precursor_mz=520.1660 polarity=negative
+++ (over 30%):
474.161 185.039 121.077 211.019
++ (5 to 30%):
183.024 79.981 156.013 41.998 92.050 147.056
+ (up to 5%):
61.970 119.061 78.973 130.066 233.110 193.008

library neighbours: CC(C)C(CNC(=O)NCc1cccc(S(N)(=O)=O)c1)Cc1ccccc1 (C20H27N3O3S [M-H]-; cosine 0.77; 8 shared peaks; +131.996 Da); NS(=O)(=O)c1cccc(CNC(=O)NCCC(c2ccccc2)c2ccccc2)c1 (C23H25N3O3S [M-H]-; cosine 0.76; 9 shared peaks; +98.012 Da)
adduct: [M+HCOO]-
formula: C25H25N5O3S
neutral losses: CH2O2 (formic acid from the adduct) to 474.161
diagnostic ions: 41.998 = cyanate
smiles: NS(=O)(=O)c1cccc(CNC(=O)NCc2cn(Cc3ccccc3)nc2-c2ccccc2)c1
instrument: Orbitrap ID-X
collision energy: merged NCE 15/20/60
